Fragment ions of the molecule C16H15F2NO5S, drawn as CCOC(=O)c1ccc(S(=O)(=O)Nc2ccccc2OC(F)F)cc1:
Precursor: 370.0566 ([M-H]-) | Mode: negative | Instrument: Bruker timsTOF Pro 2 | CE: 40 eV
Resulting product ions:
m/e = 165.0556,213.0234,149.0613,118.0304,194.0615,256.0986,184.9916,137.0244,121.0296,370.0571,193.0531,183.0700,136.0174,120.0217,342.0262
RelativeIntensity = 100,56,47,22,17,9,7,7,4,4,4,4,3,3,2
assignment = -,-,C9H9O2-,-,-,-,C7H5O4S-,-,C7H5O2-,C16H14F2NO5S-,-,-,-,C7H4O2-,C14H10F2NO5S-
CCS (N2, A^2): 182.6
